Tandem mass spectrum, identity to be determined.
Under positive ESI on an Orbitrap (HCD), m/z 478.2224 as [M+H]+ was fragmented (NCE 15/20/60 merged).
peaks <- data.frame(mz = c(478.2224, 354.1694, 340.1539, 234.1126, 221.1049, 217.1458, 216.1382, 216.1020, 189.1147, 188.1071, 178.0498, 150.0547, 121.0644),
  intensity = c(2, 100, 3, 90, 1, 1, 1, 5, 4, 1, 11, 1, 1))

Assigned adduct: [M+H]+. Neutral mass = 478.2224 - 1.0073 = 477.2151 Da.
97 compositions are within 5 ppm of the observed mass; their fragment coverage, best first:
C28H31NO6 0.0 ppm, 100%
C18H29F2N7O6 +0.8 ppm, 100%
C21H31N7O4S -1.5 ppm, 100%
C23H32ClN5O4 +1.8 ppm, 100%
Coverage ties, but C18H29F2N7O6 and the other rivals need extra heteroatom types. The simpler C28H31NO6 is right (0.0 ppm; RDBE 14).
Candidate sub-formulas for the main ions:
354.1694 C21H24NO4+, loss of C7H8O2
340.1539 C20H22NO4+, loss of C8H10O2
234.1126 C13H16NO3+, loss of C15H16O3
216.1020 C13H14NO2+, loss of C15H18O4
189.1147 C12H15NO+, loss of C16H17O5
Parts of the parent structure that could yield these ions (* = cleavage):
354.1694 *C1C(C(=O)OCCOc2ccccc2)=C(C)NC2=C1C(=O)CC(C)(C)C2
340.1539 *C(=O)C1=C(C)NC2=C(C(=O)CC(C)(C)C2)C1c1ccc(OC)c(O)c1
234.1126 *OC(=O)C1=C(C)NC2=C(C(=O)CC(C)(C)C2)C1*
216.1020 *C(=O)C1=C(C)NC2=C(C(=O)CC(C)(C)C2)C1*
Record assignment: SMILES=COc1ccc(C2C(C(=O)OCCOc3ccccc3)=C(C)NC3=C2C(=O)CC(C)(C)C3)cc1O; formula=C28H31NO6
Stereochemistry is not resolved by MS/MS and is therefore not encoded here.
